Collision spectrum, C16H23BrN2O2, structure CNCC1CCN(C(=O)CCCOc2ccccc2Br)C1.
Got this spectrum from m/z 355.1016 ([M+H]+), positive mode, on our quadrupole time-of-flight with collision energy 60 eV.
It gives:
69.0333	37	C4H5O+
70.0663	70	C4H8N+
71.0500	40	C4H7O+
78.0469	52	C6H6+
82.0664	78	C5H8N+
84.0812	999	C5H10N+
96.0810	75	C6H10N+
98.0606	154	C5H8NO+
98.0967	49	C6H12N+
115.1236	126	C6H15N2+
119.0494	75	C8H7O+
133.0647	55	C9H9O+
134.0719	47	C9H10O+
138.0923	61	C8H12NO+
140.1078	32	C8H14NO+
141.1129	25
154.9491	34	C6H4Br+
183.1488	68	C10H19N2O+
184.9600	40	C7H6BrO+
198.9743	40	C8H8BrO+
